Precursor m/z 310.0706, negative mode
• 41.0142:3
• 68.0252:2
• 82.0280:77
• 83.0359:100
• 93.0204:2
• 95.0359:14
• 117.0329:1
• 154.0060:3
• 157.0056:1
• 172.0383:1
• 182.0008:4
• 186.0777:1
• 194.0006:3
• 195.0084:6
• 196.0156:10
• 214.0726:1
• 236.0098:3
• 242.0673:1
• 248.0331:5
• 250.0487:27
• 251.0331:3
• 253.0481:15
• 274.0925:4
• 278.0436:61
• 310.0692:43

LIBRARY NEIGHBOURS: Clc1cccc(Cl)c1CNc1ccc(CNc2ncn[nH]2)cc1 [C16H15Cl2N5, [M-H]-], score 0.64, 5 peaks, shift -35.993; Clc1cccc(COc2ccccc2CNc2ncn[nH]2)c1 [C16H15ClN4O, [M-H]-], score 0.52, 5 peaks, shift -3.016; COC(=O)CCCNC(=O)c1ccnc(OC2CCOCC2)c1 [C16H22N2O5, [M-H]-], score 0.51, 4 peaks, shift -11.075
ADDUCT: [M-H]-
FORMULA: C12H14ClN5O3
FRAGMENTS: 278.0436 C11H9ClN5O2-; 253.0481 C10H10ClN4O2-; 250.0487 C10H9ClN5O-; 83.0359 C2H3N4-; 82.0280 C2H2N4-
SMILES: c1(Cl)cc(CNc2ncn[nH]2)cc(OC)c1OCC(N)=O
NAME: 2-{2-chloro-6-methoxy-4-[(1H-1,2,4-triazol-3-ylamino)methyl]phenoxy}acetamide
INSTRUMENT: Orbitrap ID-X, MSn scans merged into one pseudo-MS2
COLLISION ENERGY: stepped or merged NCE 15/20/30/40/60
